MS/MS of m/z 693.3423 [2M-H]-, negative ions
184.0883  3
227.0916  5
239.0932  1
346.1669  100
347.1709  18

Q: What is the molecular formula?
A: C20H21N5O
Q: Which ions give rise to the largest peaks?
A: 346.1669 C20H20N5O-
Q: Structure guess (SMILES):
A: O=C(c1ccc(-c2nc(C3CC3)n[nH]2)cc1)N1CCCC1c1ccc[nH]1
Q: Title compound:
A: 3-cyclopropyl-5-{4-[2-(1H-pyrrol-2-yl)pyrrolidine-1-carbonyl]phenyl}-1H-1,2,4-triazole
Q: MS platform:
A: Bruker timsTOF Pro 2
Q: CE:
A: stepped 20/40/60 eV
Q: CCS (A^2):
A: 264.4
